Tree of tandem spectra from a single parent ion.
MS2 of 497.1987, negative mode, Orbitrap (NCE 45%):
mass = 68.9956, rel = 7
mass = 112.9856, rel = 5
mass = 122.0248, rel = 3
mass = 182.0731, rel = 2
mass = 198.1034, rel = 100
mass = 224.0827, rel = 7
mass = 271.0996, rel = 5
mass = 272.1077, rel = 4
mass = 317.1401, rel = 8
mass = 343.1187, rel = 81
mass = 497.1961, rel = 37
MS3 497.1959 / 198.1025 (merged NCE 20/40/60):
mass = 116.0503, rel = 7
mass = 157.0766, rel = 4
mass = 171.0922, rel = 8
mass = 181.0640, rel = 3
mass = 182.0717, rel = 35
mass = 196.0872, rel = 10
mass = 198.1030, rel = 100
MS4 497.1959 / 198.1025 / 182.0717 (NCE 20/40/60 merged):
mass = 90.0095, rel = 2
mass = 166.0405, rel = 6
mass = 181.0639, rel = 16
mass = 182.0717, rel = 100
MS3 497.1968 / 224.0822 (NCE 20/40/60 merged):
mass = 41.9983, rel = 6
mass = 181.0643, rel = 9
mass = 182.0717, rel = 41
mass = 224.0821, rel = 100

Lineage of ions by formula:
C32H25N4O2-, minus C20H13NO2 gives C12H12N3-, minus CH4 gives C11H8N3-
C32H25N4O2-, minus C19H15NO gives C13H10N3O-
ADDUCT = [M-H]-
FORMULA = C32H26N4O2
SMILES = Cc1nc2c([nH]1)CCN(C(=O)c1ccc(NC(=O)c3ccccc3-c3ccccc3)cc1)c1ccccc1-2
NAME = Conivaptan
